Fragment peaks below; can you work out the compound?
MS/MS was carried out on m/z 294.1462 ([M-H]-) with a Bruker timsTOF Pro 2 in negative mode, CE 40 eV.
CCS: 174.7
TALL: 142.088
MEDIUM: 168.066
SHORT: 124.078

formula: C14H21N3O4
smiles: CC(C)c1cc(NC(=O)NC2CCC(C(=O)O)CC2)no1
